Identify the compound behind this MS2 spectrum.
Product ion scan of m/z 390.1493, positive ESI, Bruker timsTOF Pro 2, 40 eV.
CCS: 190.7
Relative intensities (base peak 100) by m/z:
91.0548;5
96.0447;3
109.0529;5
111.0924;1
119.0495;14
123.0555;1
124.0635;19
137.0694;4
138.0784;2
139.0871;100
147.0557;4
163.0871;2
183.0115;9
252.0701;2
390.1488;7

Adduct [M+H]+ -> M = 390.1493 - 1.0073 = 389.1420 Da
Accurate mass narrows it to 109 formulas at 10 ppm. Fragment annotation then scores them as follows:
C14H18F3N7O3 -0.8 ppm, 100%
C12H23N9O2S2 +1.1 ppm, 100%
C17H17F2N7O2 +2.2 ppm, 100%
C19H23N3O4S +2.8 ppm, 100%
Tie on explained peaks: C19H23N3O4S vs C14H18F3N7O3. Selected C19H23N3O4S at +2.8 ppm, RDBE 10.
Interpreting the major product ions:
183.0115 C8H7O3S+, loss of C11H17N3O
139.0871 C7H11N2O+, loss of C12H13NO3S
137.0694 C7H9N2O+, loss of C12H15NO3S
124.0635 C6H8N2O+, loss of C13H16NO3S
119.0495 C8H7O+, loss of C11H17N3O3S
109.0529 C6H7NO+, loss of C13H17N2O3S
91.0548 C7H7+, loss of C12H17N3O4S; benzyl/tropylium
The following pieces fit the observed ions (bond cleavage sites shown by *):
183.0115 *S(=O)(=O)c1ccc2c(c1)COC2
139.0871 *Oc1cccnc1N(C)C
137.0694 *Oc1cccnc1N(C)C
119.0495 *c1ccc2c(c1)COC2
Our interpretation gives 3-{[1-(1,3-dihydro-2-benzofuran-5-sulfonyl)pyrrolidin-3-yl]oxy}-N,N-dimethylpyridin-2-amine (C19H23N3O4S): CN(C)c1ncccc1OC1CCN(S(=O)(=O)c2ccc3c(c2)COC3)C1
